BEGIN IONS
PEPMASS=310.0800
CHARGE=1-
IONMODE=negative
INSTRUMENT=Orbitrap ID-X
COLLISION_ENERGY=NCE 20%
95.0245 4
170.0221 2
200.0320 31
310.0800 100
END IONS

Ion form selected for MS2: [M-H]-
Give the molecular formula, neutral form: C14H12F3N3O2
Which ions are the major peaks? 95.0245 C4H3N2O-
Structure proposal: COc1ncc(C(=O)NCc2ccc(C(F)(F)F)cc2)cn1
Name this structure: 2-METHOXY-N-{[4-(TRIFLUOROMETHYL)PHENYL]METHYL}PYRIMIDINE-5-CARBOXAMIDE
